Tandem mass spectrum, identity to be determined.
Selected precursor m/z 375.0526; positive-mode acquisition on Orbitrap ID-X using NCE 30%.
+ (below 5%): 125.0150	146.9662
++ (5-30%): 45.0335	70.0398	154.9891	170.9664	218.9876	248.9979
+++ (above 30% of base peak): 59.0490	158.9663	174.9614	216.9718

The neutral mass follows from [M+H]+ as 375.0526 - 1.0073 = 374.0453 Da.
89 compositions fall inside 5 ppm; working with C13H15ClN4O5S (+0.4 ppm; RDBE 8).
Interpreting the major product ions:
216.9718 C8H6ClO3S+, loss of C5H10N4O2
174.9614 C6H4ClO2S+, loss of C7H12N4O3
170.9664 C7H4ClOS+, loss of C6H12N4O4
158.9663 C6H4ClOS+, loss of C7H12N4O4
59.0490 C3H7O+, loss of C10H9ClN4O4S
Pieces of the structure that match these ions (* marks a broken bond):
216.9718 *CCOc1ccc(Cl)cc1S(*)(=O)=O
174.9614 *c1ccc(Cl)cc1S(*)(=O)=O
59.0490 *CCOC
Assigned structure COCCOc1ccc(Cl)cc1S(=O)(=O)NC(=O)Cn1cncn1; molecular formula C13H15ClN4O5S.
